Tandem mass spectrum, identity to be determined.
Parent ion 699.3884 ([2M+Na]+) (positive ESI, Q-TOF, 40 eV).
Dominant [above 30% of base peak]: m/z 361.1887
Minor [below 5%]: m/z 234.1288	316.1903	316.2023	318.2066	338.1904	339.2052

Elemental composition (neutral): C21H26N2O2. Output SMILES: O=C(Cc1cc2ccccc2c(=O)[nH]1)NC1CCCCC12CCCC2.
